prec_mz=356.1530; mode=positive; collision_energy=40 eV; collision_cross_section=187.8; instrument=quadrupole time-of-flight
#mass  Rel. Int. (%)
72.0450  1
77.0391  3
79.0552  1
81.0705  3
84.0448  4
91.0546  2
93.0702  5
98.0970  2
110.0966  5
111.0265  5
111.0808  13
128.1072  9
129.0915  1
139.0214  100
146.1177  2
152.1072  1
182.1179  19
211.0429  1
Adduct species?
[M+H]+
Formula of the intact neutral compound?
C17H25NO5S
Translate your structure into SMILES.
Cc1ccc(S(=O)(=O)CCC(=O)NCC2(CO)CCOCC2)cc1
